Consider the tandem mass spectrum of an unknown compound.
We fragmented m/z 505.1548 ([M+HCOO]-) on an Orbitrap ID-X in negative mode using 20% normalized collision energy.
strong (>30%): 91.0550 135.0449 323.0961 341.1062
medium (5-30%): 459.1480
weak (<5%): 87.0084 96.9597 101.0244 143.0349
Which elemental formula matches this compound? C20H28O12
Proposed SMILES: O=C(Cc1ccccc1)OCC1OC(OC2OC(CO)C(O)C(O)C2O)C(O)C(O)C1O
